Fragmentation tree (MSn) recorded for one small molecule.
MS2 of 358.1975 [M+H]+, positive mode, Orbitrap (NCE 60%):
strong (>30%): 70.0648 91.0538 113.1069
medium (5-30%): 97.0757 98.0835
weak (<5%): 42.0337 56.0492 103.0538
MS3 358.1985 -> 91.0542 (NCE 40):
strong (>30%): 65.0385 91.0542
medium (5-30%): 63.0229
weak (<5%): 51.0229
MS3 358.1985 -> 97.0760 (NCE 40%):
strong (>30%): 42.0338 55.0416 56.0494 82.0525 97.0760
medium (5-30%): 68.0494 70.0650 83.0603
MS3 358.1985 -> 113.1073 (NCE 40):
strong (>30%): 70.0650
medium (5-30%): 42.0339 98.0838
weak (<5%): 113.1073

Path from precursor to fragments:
C17H24N7O2+ -(C10H17N7O2)-> C7H7+
C17H24N7O2+ -(C12H15N5O2)-> C5H9N2+
C17H24N7O2+ -(C11H11N5O2)-> C6H13N2+
- What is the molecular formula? C17H23N7O2
- Identify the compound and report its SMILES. CN1CCN(CC(=O)Nc2c(C(N)=O)nnn2Cc2ccccc2)CC1
